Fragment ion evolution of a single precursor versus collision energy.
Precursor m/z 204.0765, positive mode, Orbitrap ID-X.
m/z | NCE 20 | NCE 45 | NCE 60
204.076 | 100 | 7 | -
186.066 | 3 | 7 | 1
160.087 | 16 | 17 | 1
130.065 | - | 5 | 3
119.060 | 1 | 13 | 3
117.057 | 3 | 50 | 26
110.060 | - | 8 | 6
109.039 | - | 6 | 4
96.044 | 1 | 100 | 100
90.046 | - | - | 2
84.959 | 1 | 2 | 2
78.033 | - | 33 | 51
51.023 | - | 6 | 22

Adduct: [M+H]+
Fragments: 160.087 C9H10N3+, 78.033 C5H4N+
Formula: C10H9N3O2
Smiles: Cc1c(C(=O)O)cnn1-c1ccccn1
